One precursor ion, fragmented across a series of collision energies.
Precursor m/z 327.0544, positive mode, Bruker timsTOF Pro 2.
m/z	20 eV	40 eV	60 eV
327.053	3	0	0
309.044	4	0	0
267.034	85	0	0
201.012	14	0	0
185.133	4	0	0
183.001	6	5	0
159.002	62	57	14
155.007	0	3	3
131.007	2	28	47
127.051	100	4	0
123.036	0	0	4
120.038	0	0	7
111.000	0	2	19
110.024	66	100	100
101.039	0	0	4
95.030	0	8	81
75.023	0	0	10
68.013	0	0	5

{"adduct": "[M+H]+", "fragments": "267.034 C12H9ClFN2O2+; 201.012 C9H7ClFO2+; 131.007 C6H5ClF+; 95.030 C6H4F+", "formula": "C14H12ClFN2O4", "smiles": "Cc1ocnc1C(=O)NC(CC(=O)O)c1ccc(Cl)c(F)c1"}
